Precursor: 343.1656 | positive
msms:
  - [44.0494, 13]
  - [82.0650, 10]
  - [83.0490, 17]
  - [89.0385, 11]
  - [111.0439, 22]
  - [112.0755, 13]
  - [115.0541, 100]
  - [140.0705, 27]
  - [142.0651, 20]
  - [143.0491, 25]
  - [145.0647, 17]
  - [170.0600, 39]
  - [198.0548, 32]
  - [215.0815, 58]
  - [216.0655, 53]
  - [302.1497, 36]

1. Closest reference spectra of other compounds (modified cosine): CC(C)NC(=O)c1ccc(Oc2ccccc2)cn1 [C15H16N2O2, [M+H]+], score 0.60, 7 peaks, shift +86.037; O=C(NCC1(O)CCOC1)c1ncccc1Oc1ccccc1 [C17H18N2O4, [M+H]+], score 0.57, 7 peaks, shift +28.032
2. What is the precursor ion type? [M+H]+
3. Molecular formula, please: C19H22N2O4
4. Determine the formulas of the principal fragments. 216.0655 C12H10NO3+, 215.0815 C12H11N2O2+, 198.0548 C12H8NO2+, 170.0600 C11H8NO+, 140.0705 C7H10NO2+
5. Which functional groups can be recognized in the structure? amide; alcohol; benzene ring
6. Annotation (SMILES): N(C(=O)c1noc2c1CCc1ccccc1-2)C1(CCO)CCOCC1
7. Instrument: Orbitrap ID-X, MSn scans merged into one pseudo-MS2
8. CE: stepped or merged NCE 15/20/40/60
